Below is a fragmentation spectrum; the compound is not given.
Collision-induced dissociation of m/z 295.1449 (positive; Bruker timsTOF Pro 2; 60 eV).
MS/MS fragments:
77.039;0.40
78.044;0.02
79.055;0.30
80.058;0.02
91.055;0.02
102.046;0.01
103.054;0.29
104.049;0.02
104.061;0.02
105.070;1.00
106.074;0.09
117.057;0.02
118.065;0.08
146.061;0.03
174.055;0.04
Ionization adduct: [M+H]+. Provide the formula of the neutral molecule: C18H18N2O2. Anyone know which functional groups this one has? amide; lactam; benzene ring. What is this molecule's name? N-[(4-methylphenyl)methyl]-2-oxo-1,2,3,4-tetrahydroquinoline-6-carboxamide. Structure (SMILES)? Cc1ccc(CNC(=O)c2ccc3c(c2)CCC(=O)N3)cc1.
